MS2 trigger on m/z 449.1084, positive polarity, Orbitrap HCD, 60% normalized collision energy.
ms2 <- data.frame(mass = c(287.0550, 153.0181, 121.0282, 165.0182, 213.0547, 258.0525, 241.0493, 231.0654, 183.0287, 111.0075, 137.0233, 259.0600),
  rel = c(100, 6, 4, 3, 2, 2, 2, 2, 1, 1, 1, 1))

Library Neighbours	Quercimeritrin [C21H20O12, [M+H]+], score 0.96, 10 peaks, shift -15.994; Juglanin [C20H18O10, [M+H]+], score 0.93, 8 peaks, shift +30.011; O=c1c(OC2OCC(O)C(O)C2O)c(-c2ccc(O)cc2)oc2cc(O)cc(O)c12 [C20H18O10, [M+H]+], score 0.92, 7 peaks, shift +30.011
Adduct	[M+H]+
Formula	C21H20O11
Precursor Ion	C21H21O11+
Fragments	287.0550 C15H11O6+, 165.0182 C8H5O4+, 153.0181 C7H5O4+
Rdbe	12
Np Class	Shikimates and Phenylpropanoids > Flavonoids > Flavonols
Smiles	O=c1c(O)c(-c2ccc(O)cc2)oc2cc(OC3OC(CO)C(O)C(O)C3O)cc(O)c12
Reported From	Sedum sarmentosum, Maclura pomifera, Maclura cochinchinensis, Wisteria floribunda, among others
